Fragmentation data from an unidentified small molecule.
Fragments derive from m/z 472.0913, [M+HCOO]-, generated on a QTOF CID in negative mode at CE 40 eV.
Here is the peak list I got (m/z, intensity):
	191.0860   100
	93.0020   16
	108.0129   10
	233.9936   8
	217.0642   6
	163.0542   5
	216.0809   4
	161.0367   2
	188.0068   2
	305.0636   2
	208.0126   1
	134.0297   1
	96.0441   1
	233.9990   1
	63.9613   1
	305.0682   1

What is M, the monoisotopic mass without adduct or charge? 427.0944. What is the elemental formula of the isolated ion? C17H22ClF3N3O5S-. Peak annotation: 233.9936 C9H4ClF3NO-, 191.0860 C7H15N2O2S-, 163.0542 C5H11N2O2S-, 108.0129 C2H6NO2S-, 93.0020 C2H5O2S-. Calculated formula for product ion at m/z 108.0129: C2H6NO2S-. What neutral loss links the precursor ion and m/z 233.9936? C8H18N2O4S. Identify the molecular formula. C16H21ClF3N3O3S. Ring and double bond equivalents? 6. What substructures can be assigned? sulfonamide; urea; benzene ring; piperidine; trifluoromethyl; aryl chloride. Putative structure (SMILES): CCS(=O)(=O)N1CCC(NC(=O)NCc2ccc(C(F)(F)F)cc2Cl)CC1.
